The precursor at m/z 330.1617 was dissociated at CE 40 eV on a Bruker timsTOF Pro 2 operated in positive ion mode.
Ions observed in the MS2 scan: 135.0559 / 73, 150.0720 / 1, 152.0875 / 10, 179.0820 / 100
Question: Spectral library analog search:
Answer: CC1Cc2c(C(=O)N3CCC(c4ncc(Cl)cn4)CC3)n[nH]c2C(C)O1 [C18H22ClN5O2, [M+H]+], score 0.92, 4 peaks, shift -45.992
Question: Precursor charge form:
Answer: [M+H]+
Question: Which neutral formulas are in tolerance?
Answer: C18H20FN3O2 (+1.4 ppm), C8H21F2N9OS (-4.1 ppm), C17H25ClFNO2 (-4.1 ppm); 39 CHNOPSFCl formulas within 10 ppm
Question: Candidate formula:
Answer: C18H20FN3O2
Question: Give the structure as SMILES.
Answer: CC1Cc2c(C(=O)N3CCc4cccc(F)c4C3)n[nH]c2C(C)O1
